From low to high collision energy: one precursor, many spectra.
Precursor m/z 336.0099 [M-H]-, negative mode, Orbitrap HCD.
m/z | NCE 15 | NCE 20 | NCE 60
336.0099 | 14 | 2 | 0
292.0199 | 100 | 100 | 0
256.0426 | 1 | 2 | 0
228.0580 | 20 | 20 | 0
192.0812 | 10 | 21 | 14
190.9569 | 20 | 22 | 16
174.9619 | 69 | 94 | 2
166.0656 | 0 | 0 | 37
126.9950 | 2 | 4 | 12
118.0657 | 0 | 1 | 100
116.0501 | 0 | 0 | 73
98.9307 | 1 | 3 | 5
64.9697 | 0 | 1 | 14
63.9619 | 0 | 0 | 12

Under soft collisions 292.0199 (C14H11ClNO2S-) leads; under hard collisions 118.0657 (C8H8N-) leads.
Main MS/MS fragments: 292.0199 C14H11ClNO2S-, 174.9619 C6H4ClO2S-, 118.0657 C8H8N-, 116.0501 C8H6N-, 64.9697 HO2S-, 63.9619 O2S-
Elemental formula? C15H12ClNO4S
Molecular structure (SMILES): C1Cc2cccc(C(=O)O)c2N1S(=O)(=O)c1ccccc1Cl
